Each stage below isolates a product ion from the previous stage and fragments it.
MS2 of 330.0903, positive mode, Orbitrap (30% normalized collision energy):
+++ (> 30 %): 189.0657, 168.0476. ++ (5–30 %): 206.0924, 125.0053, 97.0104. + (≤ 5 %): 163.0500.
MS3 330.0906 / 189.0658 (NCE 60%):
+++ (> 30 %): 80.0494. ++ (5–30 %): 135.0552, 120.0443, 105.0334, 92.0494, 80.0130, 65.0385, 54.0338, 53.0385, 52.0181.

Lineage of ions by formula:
C16H16N3O3S+, minus C6H7NOS gives C10H9N2O2+
1. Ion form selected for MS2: [M+H]+
2. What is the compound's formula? C16H15N3O3S
3. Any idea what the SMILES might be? O=C(Cc1cccs1)NCCn1nc(-c2ccco2)ccc1=O
